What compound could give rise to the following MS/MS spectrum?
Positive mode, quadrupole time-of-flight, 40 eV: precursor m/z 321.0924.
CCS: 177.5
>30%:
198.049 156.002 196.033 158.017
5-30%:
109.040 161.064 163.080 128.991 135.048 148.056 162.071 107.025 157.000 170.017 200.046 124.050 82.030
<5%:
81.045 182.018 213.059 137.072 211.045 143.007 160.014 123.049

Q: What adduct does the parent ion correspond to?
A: [M+H]+
Q: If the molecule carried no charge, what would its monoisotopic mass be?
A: 320.0840
Q: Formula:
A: C15H14ClFN4O
Q: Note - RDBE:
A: 10
Q: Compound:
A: N-[1-(3-chloro-4-fluorophenyl)pyrrolidin-3-yl]pyridazine-4-carboxamide
Q: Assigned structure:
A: O=C(NC1CCN(c2ccc(F)c(Cl)c2)C1)c1ccnnc1
